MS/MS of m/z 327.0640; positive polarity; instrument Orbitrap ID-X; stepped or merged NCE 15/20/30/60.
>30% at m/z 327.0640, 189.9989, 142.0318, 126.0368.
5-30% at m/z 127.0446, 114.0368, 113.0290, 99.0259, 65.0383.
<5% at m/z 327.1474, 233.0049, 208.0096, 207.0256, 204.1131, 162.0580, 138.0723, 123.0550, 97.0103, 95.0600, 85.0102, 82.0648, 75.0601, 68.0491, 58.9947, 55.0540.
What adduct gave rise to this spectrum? [M+H]+. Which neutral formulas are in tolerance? C11H16F2N2O3S2 (-1.0 ppm), C13H14N2O6S (-1.6 ppm), C17H6N6O2 (+4.6 ppm); 51 CHNOPSFCl formulas within 5 ppm. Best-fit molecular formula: C11H16F2N2O3S2. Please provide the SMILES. CC(F)(F)C(C)C(=O)NS(=O)(=O)CCc1scnc1C.
